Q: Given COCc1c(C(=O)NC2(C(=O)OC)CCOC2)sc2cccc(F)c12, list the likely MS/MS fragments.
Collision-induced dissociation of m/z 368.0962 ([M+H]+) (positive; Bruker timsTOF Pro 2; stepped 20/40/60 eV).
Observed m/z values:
69.0334 7 C4H5O+
97.0290 3
153.0179 3 C7H5O4+
165.0172 23 C9H6FS+
190.0129 14
193.0123 22 C10H6FOS+
202.0111 3 C11H5FNS+
208.0230 6 C10H7FNOS+
210.0379 5 C10H9FNOS+
220.0235 40
223.0213 6
246.0395 5
248.0169 14
276.0488 32 C14H11FNO2S+
336.0703 100 C16H15FNO4S+
Ion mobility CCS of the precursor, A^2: 178.2
